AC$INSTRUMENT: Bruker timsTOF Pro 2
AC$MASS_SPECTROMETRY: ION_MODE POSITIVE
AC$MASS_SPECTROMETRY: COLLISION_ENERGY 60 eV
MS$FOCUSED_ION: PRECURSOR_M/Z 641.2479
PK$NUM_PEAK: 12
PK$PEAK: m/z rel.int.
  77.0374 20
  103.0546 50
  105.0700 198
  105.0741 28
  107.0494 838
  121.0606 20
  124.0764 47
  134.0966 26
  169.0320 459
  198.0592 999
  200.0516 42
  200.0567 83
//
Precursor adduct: [2M+H]+
Anyone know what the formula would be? C16H20N2O3S
What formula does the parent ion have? C32H41N4O6S2+
Report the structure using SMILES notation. CNS(=O)(=O)c1cccc(C(C)NCc2cccc(O)c2)c1
